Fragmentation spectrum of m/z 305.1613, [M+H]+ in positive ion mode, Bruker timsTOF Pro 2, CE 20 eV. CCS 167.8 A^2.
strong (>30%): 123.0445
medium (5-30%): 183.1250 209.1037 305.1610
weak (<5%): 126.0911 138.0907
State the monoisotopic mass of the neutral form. 304.1535. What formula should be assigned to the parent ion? C15H21N4O3+. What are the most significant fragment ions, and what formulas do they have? 209.1037 C9H13N4O2+; 183.1250 C8H15N4O+; 123.0445 C7H7O2+. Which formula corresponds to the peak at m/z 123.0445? C7H7O2+. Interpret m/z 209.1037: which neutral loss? C6H8O. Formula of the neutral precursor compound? C15H20N4O3. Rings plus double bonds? 8. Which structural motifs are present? amide; methoxy; pyrrolidine; furan. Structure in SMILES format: COC1CN(C(=O)c2c(C)coc2C)CC1c1cn(C)nn1.
